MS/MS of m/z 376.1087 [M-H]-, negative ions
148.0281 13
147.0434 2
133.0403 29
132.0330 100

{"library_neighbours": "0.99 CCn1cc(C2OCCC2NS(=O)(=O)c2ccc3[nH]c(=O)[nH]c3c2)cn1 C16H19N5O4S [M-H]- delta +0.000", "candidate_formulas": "C16H19N5O4S (+0.5 ppm), C14H21FN3O6P (+2.1 ppm), C17H20F4NO2P (-2.1 ppm); 118 CHNOPSFCl formulas within 10 ppm", "formula": "C16H19N5O4S", "rdbe": "10", "smiles": "Cn1cc(C2OCCCC2NS(=O)(=O)c2ccc3[nH]c(=O)[nH]c3c2)cn1", "instrument": "Bruker timsTOF Pro 2", "collision_energy": "60 eV", "ccs": "181.7"}
